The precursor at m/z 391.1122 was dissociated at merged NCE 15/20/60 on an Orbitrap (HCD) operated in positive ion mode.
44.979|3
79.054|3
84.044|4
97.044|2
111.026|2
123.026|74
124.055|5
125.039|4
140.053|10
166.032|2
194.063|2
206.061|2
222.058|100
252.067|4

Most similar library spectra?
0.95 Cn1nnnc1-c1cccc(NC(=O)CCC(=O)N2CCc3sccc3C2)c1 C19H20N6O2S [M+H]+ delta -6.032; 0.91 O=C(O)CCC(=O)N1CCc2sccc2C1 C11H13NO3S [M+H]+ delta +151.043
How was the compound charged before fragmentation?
[M+H]+
Candidate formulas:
C19H19FN2O4S (-0.1 ppm), C11H21ClF2N6O3S (-0.8 ppm), C25H14F4 (+4.5 ppm); 90 CHNOPSFCl formulas within 5 ppm
Determine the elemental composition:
C19H19FN2O4S
Interpreted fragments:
252.067 C12H11FNO4+; 222.058 C11H12NO2S+; 140.053 C7H10NS+; 125.039 C7H6FO+; 124.055 C7H7FN+; 123.026 C7H7S+; 84.044 C4H6NO+; 79.054 C6H7+
Propose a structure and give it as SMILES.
O=C(O)C(NC(=O)CCC(=O)N1CCc2sccc2C1)c1ccccc1F
